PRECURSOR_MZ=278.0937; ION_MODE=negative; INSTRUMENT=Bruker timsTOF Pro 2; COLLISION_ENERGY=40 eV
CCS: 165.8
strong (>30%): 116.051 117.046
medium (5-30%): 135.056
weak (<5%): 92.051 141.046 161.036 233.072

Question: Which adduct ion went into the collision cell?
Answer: [M-H]-
Question: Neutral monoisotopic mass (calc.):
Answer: 279.1008
Question: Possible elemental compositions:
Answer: C16H13N3O2 (+0.7 ppm), C14H18NO3P (-5.2 ppm), C11H13F4N3O (+5.4 ppm); 26 CHNOPSFCl formulas within 10 ppm
Question: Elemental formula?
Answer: C16H13N3O2
Question: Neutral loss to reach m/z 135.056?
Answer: C9H5NO
Question: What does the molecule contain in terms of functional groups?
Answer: amide; benzene ring; indole
Question: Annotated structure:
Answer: NC(=O)c1ccccc1NC(=O)c1c[nH]c2ccccc12
